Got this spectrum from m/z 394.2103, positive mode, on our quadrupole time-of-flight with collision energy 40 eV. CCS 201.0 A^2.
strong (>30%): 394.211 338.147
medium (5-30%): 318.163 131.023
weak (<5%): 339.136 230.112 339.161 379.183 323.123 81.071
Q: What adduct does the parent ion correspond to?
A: [M+Na]+
Q: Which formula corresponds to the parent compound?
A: C21H29N3O3
Q: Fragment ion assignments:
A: 338.147 C17H21N3NaO3+, 131.023 C7H3N2O+
Q: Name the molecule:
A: 1-tert-butyl-3-[2-(3,4-dimethoxyphenyl)pyrrolidine-1-carbonyl]-5-methyl-1H-pyrazole
Q: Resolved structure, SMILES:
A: COc1ccc(C2CCCN2C(=O)c2cc(C)n(C(C)(C)C)n2)cc1OC
